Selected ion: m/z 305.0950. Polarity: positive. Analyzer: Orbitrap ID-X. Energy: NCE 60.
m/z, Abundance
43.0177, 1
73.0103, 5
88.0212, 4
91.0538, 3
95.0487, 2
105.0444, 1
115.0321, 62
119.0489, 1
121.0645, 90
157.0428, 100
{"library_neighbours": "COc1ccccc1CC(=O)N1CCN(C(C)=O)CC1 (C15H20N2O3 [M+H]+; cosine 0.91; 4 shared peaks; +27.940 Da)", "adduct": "[M+H]+", "candidate_formulas": "C13H18FO5P (+0.4 ppm), C11H20F3O2PS (+1.2 ppm), C15H16N2O3S (-1.4 ppm); 32 CHNOPSFCl formulas within 5 ppm", "formula": "C15H16N2O3S", "rdbe": "9", "smiles": "COc1ccc(CC(=O)Nc2nc(C)c(C(C)=O)s2)cc1"}
